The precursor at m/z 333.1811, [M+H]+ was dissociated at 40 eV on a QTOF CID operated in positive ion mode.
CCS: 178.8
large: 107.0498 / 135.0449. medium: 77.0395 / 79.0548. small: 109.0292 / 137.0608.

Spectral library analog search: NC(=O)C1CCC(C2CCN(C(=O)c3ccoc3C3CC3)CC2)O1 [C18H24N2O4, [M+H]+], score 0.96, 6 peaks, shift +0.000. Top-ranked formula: C18H24N2O4. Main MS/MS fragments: 135.0449 C8H7O2+, 107.0498 C7H7O+, 79.0548 C6H7+. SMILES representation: NC(=O)C1CCOC1C1CCN(C(=O)c2ccoc2C2CC2)CC1.
